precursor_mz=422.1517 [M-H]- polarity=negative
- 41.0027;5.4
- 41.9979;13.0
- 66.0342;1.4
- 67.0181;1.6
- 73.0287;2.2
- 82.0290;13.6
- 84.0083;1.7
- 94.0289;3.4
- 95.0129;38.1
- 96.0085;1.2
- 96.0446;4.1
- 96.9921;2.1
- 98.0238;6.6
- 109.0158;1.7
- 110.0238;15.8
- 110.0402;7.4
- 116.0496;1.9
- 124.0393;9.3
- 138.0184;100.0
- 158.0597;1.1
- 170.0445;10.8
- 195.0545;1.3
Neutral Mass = 423.1594
Candidate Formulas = C23H22FN3O4 (-1.1 ppm), C16H27F5NO4P (-1.9 ppm), C18H25N5O5S (+3.2 ppm), C24H18FN7 (-4.2 ppm); 87 CHNOPSFCl formulas within 5 ppm
Formula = C23H22FN3O4
Precursor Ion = C23H21FN3O4-
Class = Organic acids and derivatives > Peptidomimetics > Hybrid peptides
Smiles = COC(=O)C(Cc1c[nH]c2ccccc12)NC(=O)C1CC(=O)N(c2ccccc2F)C1
Name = EiM08-09419
Instrument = Orbitrap ID-X
Collision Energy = 60% (normalized)
